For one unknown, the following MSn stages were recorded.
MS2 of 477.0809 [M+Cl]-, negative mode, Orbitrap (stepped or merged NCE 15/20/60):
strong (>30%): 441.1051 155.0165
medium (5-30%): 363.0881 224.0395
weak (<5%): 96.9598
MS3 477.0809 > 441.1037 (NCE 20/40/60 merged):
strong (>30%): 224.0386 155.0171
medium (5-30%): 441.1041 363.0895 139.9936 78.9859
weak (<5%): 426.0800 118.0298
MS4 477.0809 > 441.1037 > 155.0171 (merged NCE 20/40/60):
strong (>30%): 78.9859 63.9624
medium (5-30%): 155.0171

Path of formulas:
C21H19ClFN4O4S- -(ClH)-> C21H18FN4O4S- -(C14H11FN4O2)-> C7H7O2S-
Formula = C21H19FN4O4S
Smiles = CC1(c2ccc(S(C)(=O)=O)cc2)NC(=O)N(Cc2ccn(-c3ccccc3F)n2)C1=O
